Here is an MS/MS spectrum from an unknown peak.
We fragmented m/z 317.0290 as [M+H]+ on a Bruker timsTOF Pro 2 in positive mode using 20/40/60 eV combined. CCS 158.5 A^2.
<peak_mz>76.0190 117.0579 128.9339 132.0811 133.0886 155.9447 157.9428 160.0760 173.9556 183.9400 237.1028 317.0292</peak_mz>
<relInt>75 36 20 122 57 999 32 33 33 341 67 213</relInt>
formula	C15H13BrN2O
smiles	Cc1ccc2c(c1)N(C(=O)c1ncccc1Br)CC2
name	1-(3-bromopyridine-2-carbonyl)-6-methyl-2,3-dihydro-1H-indole
